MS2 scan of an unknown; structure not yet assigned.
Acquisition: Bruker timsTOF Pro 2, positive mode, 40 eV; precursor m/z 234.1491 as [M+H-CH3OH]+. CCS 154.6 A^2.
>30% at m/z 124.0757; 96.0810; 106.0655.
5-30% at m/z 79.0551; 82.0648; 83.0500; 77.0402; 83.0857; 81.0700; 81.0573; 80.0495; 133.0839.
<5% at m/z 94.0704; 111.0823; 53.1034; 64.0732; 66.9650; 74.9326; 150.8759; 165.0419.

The [M+H-CH3OH]+ assignment implies a neutral mass of 234.1491 + 31.0189 = 265.1680 Da.
10 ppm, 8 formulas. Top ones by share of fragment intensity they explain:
C15H23NO3 +0.9 ppm, 96%
C8H23N7OS -1.7 ppm, 82%
C9H24N5O2P +4.8 ppm, 81%
C8H20FN7O2 +6.7 ppm, 89%
Since C15H23NO3 explains more fragment intensity than any rival, it was chosen (+0.9 ppm, RDBE 5).
Interpretation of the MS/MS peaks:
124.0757 C7H10NO+, loss of C7H10O
106.0655 C7H8N+, loss of C7H12O2
96.0810 C6H10N+, loss of C8H10O2
83.0857 C6H11+, loss of C8H9NO2
83.0500 C5H7O+, loss of C9H13NO
82.0648 C5H8N+, loss of C9H12O2
81.0700 C6H9+, loss of C8H11NO2
79.0551 C6H7+, loss of C8H13NO2
77.0402 C6H5+, loss of C8H15NO2
Interpreted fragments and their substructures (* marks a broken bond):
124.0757 *NC(=O)CC1CCCC1
83.0857 *CC1CCCC1
83.0500 *c1ccc(C)o1
81.0700 *CC1CCCC1
On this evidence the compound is 2-cyclopentyl-N-[2-methoxy-1-(5-methylfuran-2-yl)ethyl]acetamide (C15H23NO3), SMILES COCC(NC(=O)CC1CCCC1)c1ccc(C)o1.
